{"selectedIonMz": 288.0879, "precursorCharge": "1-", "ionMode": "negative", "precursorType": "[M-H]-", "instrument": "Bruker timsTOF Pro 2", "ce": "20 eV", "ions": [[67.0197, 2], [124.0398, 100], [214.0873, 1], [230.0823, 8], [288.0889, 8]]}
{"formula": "C15H15NO5", "fragments": "230.0823 C13H12NO3-, 124.0398 C6H6NO2-", "smiles": "c1ccoc1C(=O)N(C)Cc1ccc(OCC(=O)O)cc1"}
